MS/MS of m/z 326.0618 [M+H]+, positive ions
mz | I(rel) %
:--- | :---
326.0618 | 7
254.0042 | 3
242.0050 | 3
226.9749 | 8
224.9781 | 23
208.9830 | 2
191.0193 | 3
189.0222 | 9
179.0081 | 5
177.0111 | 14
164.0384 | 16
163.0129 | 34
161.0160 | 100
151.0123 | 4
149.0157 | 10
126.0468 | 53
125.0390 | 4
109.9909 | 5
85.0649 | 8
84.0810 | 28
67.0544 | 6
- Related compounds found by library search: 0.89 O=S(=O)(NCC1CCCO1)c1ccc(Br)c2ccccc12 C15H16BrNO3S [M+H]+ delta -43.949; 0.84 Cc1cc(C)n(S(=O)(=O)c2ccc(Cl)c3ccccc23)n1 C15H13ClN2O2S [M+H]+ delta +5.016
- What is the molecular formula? C15H16ClNO3S
- Canonical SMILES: O=S(=O)(NCC1CCCO1)c1ccc(Cl)c2ccccc12
- Instrument: Bruker timsTOF Pro 2
- Collision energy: 20/40/60 eV combined
- CCS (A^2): 168.7
